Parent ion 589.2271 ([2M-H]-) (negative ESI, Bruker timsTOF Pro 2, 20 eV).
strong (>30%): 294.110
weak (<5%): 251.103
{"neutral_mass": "295.1168", "formula": "C13H17N3O5", "fragments": "294.110 C13H16N3O5-", "rdbe": "7", "smiles": "O=C(Cn1ccc(=O)[nH]c1=O)NC1(C(=O)O)CCCCC1", "name": "1-[2-(2,4-dioxo-1,2,3,4-tetrahydropyrimidin-1-yl)acetamido]cyclohexane-1-carboxylic acid"}
